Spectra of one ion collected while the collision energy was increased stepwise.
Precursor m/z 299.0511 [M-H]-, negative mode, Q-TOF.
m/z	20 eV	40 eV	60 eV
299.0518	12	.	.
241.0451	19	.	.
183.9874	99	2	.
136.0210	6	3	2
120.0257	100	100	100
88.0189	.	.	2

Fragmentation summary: 241.0451 C10H10FN2O2S-; 183.9874 C7H3FNO2S-; 120.0257 C7H3FN-. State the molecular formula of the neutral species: C12H13FN2O4S. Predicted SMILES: CCCN(CC(=O)O)S(=O)(=O)c1ccc(F)cc1C#N. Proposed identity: 2-(N-propyl-2-cyano-4-fluorobenzenesulfonamido)acetic acid.
